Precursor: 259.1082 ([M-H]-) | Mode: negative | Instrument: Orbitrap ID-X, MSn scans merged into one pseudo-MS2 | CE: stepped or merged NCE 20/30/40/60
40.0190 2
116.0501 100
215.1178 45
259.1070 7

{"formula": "C14H16N2O3", "precursor_ion": "C14H15N2O3-", "class": "Carboxylic acids and derivatives / Amino acids, peptides, and analogues", "smiles": "CCCC(NC(=O)c1cc2ccccc2[nH]1)C(=O)O"}
